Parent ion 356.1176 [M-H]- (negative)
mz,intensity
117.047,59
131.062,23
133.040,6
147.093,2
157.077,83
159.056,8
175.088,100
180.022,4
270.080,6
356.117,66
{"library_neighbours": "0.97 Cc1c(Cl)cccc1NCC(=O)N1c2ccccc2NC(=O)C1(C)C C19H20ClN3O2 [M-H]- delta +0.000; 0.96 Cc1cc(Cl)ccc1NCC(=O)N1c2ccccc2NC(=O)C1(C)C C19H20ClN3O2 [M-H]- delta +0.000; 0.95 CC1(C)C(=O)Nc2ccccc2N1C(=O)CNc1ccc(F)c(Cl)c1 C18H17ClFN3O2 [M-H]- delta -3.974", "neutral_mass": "357.1244", "candidate_formulas": "C19H20ClN3O2 (+1.3 ppm), C14H20FN5O3S (-6.2 ppm), C17H19ClF3N3 (+8.2 ppm); 71 CHNOPSFCl formulas within 10 ppm", "formula": "C19H20ClN3O2", "fragments": "175.088 C10H11N2O-; 157.077 C10H9N2-; 117.047 C7H5N2-", "rdbe": "11", "groups": "amide; lactam; aniline nitrogen; benzene ring; aryl chloride", "smiles": "Cc1ccc(Cl)cc1NCC(=O)N1c2ccccc2NC(=O)C1(C)C", "name": "4-{2-[(5-chloro-2-methylphenyl)amino]acetyl}-3,3-dimethyl-1,2,3,4-tetrahydroquinoxalin-2-one", "instrument": "Bruker timsTOF Pro 2", "collision_energy": "20/40/60 eV combined", "ccs": "185.3"}
